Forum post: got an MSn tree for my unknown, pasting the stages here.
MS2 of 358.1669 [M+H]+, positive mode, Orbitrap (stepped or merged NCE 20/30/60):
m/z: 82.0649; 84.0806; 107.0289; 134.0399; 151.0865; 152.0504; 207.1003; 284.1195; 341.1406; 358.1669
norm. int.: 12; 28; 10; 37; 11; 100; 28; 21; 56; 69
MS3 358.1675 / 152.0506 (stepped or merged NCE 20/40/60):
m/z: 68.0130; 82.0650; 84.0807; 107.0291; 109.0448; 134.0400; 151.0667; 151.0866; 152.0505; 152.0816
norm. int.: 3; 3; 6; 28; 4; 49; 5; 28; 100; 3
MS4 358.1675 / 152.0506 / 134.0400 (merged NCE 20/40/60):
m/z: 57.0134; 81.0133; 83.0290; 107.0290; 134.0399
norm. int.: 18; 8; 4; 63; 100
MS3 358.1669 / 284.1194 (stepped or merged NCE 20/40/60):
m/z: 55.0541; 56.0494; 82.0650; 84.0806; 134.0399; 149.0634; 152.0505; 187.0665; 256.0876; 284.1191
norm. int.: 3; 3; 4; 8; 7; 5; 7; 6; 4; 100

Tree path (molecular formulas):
C18H21FN5O2+, minus C2H6N2O gives C16H15FN3O+
Formula: C18H20FN5O2
Name: Trelagliptin
Smiles: Cn1c(=O)cc(N2CCCC(N)C2)n(Cc2cc(F)ccc2C#N)c1=O
